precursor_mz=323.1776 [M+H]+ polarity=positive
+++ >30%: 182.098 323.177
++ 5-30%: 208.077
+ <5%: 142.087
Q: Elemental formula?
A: C17H23FN2O3
Q: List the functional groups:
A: urea, benzene ring, morpholine, aryl fluoride
Q: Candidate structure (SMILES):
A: O=C(NCC1CCOCC1)N1CCOC(c2cccc(F)c2)C1
Q: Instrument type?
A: Bruker timsTOF Pro 2
Q: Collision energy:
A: 20 eV
